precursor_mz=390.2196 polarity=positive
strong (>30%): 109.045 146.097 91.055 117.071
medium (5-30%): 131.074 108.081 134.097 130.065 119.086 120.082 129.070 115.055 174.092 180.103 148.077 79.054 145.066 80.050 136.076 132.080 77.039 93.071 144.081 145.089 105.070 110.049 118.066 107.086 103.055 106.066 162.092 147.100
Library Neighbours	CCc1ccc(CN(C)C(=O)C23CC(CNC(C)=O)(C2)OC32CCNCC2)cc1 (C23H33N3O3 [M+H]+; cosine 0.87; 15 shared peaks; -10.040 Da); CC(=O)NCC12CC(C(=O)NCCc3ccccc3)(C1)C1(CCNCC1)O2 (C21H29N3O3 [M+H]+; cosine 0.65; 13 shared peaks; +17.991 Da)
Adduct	[M+H]+
Neutral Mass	389.2115
Formula	C21H28FN3O3
Precursor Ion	C21H29FN3O3+
Fragments	174.092 C11H12NO+; 146.097 C10H12N+; 130.065 C9H8N+; 109.045 C7H6F+; 91.055 C7H7+
Diagnostic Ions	109.045 = fluorobenzyl, 91.055 = benzyl/tropylium, 77.039 = phenyl
Smiles	CC(=O)NCC12CC(C(=O)N(C)Cc3cccc(F)c3)(C1)C1(CCNCC1)O2
Instrument	Bruker timsTOF Pro 2
Collision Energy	60 eV
Ccs	193.0
